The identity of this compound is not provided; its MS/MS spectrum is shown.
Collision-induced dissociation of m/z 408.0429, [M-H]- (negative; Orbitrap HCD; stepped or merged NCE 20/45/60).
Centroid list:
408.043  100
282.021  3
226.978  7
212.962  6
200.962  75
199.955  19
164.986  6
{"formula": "C19H18Cl3N3O", "groups": "tertiary amine; benzene ring; piperidine; imidazole; aryl chloride", "smiles": "O=c1[nH]c2cc(Cl)c(Cl)cc2n1C1CCN(Cc2ccc(Cl)cc2)CC1"}
